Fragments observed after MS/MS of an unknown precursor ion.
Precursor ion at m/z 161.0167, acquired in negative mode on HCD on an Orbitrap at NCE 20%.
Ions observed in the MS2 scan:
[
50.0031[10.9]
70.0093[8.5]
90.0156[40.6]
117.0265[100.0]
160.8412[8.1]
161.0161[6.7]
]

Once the [M-H]- adduct is accounted for, M = 161.0167 + 1.0073 = 162.0240 Da.
4 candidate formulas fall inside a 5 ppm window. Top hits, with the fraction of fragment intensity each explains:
C5H4F2N2O2 -0.7 ppm, 100%
C10H7Cl +2.2 ppm, 0%
C6H8FO2P -3.8 ppm, 0%
C7H8ClFO -4.9 ppm, 0%
Discriminating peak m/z 117.0265: C5H4F2N2O2 explains as C4H3F2N2-; C10H7Cl has no candidate.
The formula C5H4F2N2O2 best accounts for the observed fragments, at -0.7 ppm and RDBE 4.
Going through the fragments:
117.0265 C4H3F2N2-, loss of carbon dioxide (CO2)
50.0031 C3N-, loss of C2H3F2NO2
Observed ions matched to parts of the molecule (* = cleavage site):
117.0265 *c1ccnn1C(F)F
Formula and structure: C5H4F2N2O2; O=C(O)c1ccnn1C(F)F
